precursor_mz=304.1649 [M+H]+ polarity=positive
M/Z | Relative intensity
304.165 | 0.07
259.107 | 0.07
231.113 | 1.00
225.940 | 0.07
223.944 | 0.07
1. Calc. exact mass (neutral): 303.1583
2. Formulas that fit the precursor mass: C13H25ClF3NO (-0.2 ppm), C11H21F4N3O2 (+2.1 ppm), C16H21N3O3 (-2.2 ppm), C16H24ClF2N (+3.6 ppm); 11 CHNOPSFCl formulas within 5 ppm
3. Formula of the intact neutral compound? C16H21N3O3
4. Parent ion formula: C16H22N3O3+
5. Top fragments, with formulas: 259.107 C14H15N2O3+; 231.113 C13H15N2O2+
6. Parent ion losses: C2H7N (dimethylamine or ethylamine) to 259.107
7. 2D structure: C(=O)(C1CC2OCCC2N1C(=O)c1cccc(C)n1)N(C)C
8. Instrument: Orbitrap ID-X
9. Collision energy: NCE 15
